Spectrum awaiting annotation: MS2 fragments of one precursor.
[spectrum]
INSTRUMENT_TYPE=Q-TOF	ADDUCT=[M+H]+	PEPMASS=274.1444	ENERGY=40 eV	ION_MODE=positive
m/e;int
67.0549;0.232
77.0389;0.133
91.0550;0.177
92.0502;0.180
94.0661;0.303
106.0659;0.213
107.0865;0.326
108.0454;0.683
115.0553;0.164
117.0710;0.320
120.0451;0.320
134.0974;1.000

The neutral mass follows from [M+H]+ as 274.1444 - 1.0073 = 273.1371 Da.
Tolerance 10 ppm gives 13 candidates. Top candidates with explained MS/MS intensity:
C9H19N7OS -0.2 ppm, 96%
C16H19NO3 +2.3 ppm, 100%
C10H20N5O2P +6.1 ppm, 96%
C9H16FN7O2 +8.0 ppm, 96%
The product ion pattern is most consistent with C16H19NO3 (mass error +2.3 ppm, RDBE 8).
The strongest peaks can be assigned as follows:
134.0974 C9H12N+, loss of C7H8O3
120.0451 C7H6NO+, loss of C9H14O2
117.0710 C9H9+, loss of C7H11NO3
108.0454 C6H6NO+, loss of C10H14O2
107.0865 C8H11+, loss of C8H9NO3
106.0659 C7H8N+, loss of C9H12O3
94.0661 C6H8N+, loss of C10H12O3
92.0502 C6H6N+, loss of C10H14O3
67.0549 C5H7+, loss of C11H13NO3
Candidate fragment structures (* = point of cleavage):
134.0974 *Nc1ccc(C(*)(C)C)cc1
120.0451 *C(=O)Nc1ccc(*)cc1
117.0710 *c1ccc(C(*)(C)C)cc1
108.0454 *NC(=O)C1CC=CC1
The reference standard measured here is 2-[4-(cyclopent-3-ene-1-amido)phenyl]-2-methylpropanoic acid, C16H19NO3, C1C=CCC1C(=O)Nc1ccc(C(C)(C)C(=O)O)cc1.
